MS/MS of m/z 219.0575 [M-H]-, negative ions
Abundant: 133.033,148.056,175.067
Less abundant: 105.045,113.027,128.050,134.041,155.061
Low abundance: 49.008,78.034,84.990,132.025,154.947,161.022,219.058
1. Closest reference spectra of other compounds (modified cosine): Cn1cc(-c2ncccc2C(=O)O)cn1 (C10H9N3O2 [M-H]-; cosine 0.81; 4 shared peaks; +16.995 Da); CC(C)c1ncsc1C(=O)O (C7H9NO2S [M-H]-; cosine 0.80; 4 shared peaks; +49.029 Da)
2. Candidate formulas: C11H9FN2O2 (-0.1 ppm), C8H13ClF4 (+2.7 ppm), C13H13ClO (-3.3 ppm), C6H10ClFN6 (+3.8 ppm), C6H12F4N2S (-4.3 ppm); 6 CHNOPSFCl formulas within 5 ppm
3. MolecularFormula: C11H9FN2O2
4. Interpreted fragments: 175.067 C10H8FN2-; 155.061 C10H7N2-
5. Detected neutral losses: CO2 (carbon dioxide) to 175.067
6. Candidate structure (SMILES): c1(-c2cnn(C)c2)ccc(F)c(C(=O)O)c1
7. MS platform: Orbitrap ID-X, MSn scans merged into one pseudo-MS2
8. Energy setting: stepped or merged NCE 15/20/40/60
